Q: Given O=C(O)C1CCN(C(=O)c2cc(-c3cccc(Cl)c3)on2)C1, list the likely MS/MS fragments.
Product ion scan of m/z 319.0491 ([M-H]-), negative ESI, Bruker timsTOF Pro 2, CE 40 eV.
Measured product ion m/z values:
178.0066 (999, C9H5ClNO-), 142.0294 (97, C9H4NO-), 135.9967 (350), 65.9987 (104, C3NO-)
